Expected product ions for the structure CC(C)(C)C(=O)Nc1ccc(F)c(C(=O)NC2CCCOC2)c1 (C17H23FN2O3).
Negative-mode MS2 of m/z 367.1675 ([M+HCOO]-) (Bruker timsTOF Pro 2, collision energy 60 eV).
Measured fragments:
      m/e   rel_int annotation
 110.0418        65   C6H5FN-
 117.0210         4
 124.0768        30
 136.0178         2
 138.0357         3  C7H5FNO-
 144.0814         3  C10H10N-
 174.0924       100 C11H12NO-
 178.0663         3
 194.0979        48
 194.1040        21
 321.1590         4 C17H22FN2O3-
 322.1734         2
